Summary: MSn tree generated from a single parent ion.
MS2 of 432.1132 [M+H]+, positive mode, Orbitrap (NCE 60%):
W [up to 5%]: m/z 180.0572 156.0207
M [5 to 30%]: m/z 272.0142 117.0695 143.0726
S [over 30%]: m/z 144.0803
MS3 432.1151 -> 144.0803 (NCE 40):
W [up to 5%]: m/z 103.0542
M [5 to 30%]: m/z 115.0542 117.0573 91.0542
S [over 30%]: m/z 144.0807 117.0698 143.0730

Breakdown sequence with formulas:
C21H23ClN3O3S+ -(C11H13ClN2O3S)-> C10H10N+
1. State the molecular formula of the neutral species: C21H22ClN3O3S
2. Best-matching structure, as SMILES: O=C(NCCc1c[nH]c2ccccc12)c1ccc(Cl)c(N2CCCCS2(=O)=O)c1
